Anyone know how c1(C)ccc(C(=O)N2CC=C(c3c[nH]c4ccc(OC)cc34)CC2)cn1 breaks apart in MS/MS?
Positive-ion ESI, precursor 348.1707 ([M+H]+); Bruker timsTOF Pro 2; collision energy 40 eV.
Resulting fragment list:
92.0505 [2] <C6H6N+>
93.0567 [4] <C6H7N+>
94.0657 [4] <C6H8N+>
121.0765 [9] <C7H9N2+>
122.0607 [11] <C7H8NO+>
131.0614 [4] <C8H7N2+>
149.0715 [100] <C8H9N2O+>
160.0767 [3] <C10H10NO+>
210.0911 [2] <C14H12NO+>
212.1065 [3] <C14H14NO+>
227.1186 [21] <C14H15N2O+>
